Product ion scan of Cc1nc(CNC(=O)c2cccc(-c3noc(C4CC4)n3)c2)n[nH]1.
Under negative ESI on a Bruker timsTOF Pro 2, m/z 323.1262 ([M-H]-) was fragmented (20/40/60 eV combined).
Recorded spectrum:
> 30 %	323.1269 [C16H15N6O2-]; 228.0780 [C12H10N3O2-]; 160.0523 [C8H6N3O-]
5–30 %	255.1007 [C12H11N6O-]; 109.0405 [C5H5N2O-]; 112.0523
≤ 5 %	82.0410 [C3H4N3-]; 117.0459 [C7H5N2-]
